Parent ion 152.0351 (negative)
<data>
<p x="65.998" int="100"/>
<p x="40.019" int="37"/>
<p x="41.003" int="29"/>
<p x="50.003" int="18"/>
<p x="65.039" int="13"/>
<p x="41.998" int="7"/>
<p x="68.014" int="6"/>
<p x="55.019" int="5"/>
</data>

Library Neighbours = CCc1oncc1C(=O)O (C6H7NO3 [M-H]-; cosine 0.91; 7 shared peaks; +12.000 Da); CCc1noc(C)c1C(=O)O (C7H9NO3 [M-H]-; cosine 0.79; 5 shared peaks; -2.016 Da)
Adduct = [M-H]-
Formula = C7H7NO3
Smiles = C1CC1c1oncc1C(=O)O
Instrument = Orbitrap ID-X
Collision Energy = NCE 60%
